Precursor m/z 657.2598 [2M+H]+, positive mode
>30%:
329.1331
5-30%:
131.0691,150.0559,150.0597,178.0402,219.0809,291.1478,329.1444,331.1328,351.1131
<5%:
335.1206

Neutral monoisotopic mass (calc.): 328.1257
Neutral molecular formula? C15H21FN2O3S
Major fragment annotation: 329.1331 C15H22FN2O3S+, 150.0597 C5H12NO2S+
Resolved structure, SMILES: Cc1ccc(C(C)NC(=O)N2CCC(S(C)(=O)=O)C2)cc1F
Which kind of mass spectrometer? Bruker timsTOF Pro 2
Which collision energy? stepped 20/40/60 eV
Collision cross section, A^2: 234.1
